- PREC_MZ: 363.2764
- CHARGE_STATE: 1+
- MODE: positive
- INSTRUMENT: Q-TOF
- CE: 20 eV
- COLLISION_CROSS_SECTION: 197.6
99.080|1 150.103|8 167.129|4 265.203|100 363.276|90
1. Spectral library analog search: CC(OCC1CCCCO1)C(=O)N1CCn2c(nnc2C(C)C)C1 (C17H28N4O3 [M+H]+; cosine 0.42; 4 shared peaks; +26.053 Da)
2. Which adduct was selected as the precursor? [M+H]+
3. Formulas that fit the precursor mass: C17H35FN4O3 (-0.5 ppm), C13H34N10S (+0.7 ppm), C18H39N2O3P (-1.9 ppm), C20H34N4O2 (+2.6 ppm), C15H32F2N8 (-7.4 ppm); 13 CHNOPSFCl formulas within 10 ppm
4. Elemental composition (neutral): C20H34N4O2
5. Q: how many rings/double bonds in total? 6
6. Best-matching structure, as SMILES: Cn1cc(C2CN(C(=O)CC(C)(C)C)CC2NC(=O)CC(C)(C)C)cn1
